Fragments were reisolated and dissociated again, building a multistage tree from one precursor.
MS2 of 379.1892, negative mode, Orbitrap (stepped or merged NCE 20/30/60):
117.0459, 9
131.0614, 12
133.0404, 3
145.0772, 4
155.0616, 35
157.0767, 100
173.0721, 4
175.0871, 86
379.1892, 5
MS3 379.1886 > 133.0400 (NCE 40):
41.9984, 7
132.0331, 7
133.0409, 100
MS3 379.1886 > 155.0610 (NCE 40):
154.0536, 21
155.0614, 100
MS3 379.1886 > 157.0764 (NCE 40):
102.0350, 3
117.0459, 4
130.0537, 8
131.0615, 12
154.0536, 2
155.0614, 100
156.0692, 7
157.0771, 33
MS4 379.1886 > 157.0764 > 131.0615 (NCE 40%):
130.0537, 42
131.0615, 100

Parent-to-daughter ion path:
C20H23N6O2- -(C13H18N4O)-> C7H5N2O-
C20H23N6O2- -(C10H16N4O2)-> C10H7N2-
C20H23N6O2- -(C10H14N4O2)-> C10H9N2- -(C2H2)-> C8H7N2-
Q: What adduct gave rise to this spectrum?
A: [M-H]-
Q: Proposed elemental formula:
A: C20H24N6O2
Q: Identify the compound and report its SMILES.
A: O=C(Nc1ccccc1N1CCCC1=O)NC1CCCN(c2ncccn2)C1
